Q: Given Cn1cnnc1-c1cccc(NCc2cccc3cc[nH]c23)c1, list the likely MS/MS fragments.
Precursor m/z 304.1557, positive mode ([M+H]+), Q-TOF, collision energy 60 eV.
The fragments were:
- tall [above 30% of base peak]: 130.066 [C9H8N+]
- medium [5-30%]: 77.040 [C6H5+], 92.050 [C6H6N+], 103.055, 128.050 [C9H6N+], 146.072 [C8H8N3+], 173.083 [C9H9N4+], 175.099 [C9H11N4+]
CCS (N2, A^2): 167.8
